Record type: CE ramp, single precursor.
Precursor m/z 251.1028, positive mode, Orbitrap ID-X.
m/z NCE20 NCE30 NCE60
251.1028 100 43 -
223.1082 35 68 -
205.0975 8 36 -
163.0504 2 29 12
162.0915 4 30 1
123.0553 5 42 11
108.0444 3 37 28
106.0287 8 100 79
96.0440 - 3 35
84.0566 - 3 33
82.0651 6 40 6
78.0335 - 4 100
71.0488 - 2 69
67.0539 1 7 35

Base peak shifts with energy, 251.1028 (C12H15N2O4+) first, then 78.0335 (C5H4N+) at the top of the ramp.
ADDUCT	[M+H]+
FRAGMENTS	223.1082 C11H15N2O3+; 205.0975 C11H13N2O2+; 163.0504 C8H7N2O2+; 123.0553 C6H7N2O+; 108.0444 C6H6NO+; 106.0287 C6H4NO+; 96.0440 C5H6NO+; 84.0566 C5H8O+
FORMULA	C12H14N2O4
SMILES	O=C(NCC1CCCO1)c1ccnc(C(=O)O)c1
NAME	4-{[(oxolan-2-yl)methyl]carbamoyl}pyridine-2-carboxylic acid
